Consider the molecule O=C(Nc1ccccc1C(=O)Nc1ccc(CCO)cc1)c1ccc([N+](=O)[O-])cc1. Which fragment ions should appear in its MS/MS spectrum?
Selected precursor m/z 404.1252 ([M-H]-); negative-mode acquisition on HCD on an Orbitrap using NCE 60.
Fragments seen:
136.0764:1.00
122.0244:0.54
118.0295:0.43
118.0658:0.43
45.9930:0.41
238.0505:0.22
132.0451:0.10
134.0608:0.09
